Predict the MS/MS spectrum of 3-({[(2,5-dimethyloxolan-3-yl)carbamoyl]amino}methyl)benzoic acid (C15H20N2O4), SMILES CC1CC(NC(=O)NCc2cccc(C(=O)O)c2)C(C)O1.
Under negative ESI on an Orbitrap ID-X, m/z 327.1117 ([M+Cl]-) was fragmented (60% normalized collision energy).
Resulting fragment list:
- Large (> 30 %): 41.9981
- Medium (5–30 %): 157.0982; 70.0657
